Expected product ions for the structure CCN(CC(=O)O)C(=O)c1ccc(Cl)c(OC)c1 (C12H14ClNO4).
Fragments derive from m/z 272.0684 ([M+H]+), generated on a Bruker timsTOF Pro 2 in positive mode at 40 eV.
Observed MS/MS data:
(75.023,28) (C6H3+)
(77.039,520) (C6H5+)
(111.000,431) (C6H4Cl+)
(113.017,139) (C6H6Cl+)
(125.988,434) (C6H3ClO+)
(141.011,838) (C7H6ClO+)
(169.006,1000) (C8H6ClO2+)
